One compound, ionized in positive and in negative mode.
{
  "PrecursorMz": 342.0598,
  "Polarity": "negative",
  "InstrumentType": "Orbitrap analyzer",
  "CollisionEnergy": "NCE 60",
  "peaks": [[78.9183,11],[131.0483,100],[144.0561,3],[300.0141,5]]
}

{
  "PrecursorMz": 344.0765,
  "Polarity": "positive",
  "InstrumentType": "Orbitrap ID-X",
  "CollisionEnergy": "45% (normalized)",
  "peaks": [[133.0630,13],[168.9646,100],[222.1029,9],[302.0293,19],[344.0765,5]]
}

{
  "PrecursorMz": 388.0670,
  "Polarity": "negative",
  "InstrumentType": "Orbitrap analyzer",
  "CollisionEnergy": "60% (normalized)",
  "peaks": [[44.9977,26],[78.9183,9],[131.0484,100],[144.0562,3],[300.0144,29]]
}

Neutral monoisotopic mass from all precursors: 343.0671 from 342.0598 as [M-H]-; 343.0692 from 344.0765 as [M+H]+; 343.0688 from 388.0670 as [M+HCOO]-.
1. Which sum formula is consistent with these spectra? C17H18BrN3
2. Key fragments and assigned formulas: from the [M+H]+ precursor, 302.0293 C14H13BrN3+, 222.1029 C14H12N3+, 168.9646 C7H6Br+, 133.0630 C7H7N3+
3. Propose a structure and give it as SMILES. CC(C)n1c(NCc2ccc(Br)cc2)nc2ccccc21
4. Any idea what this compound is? N-[(4-BROMOPHENYL)METHYL]-1-(PROPAN-2-YL)-1H-1,3-BENZODIAZOL-2-AMINE
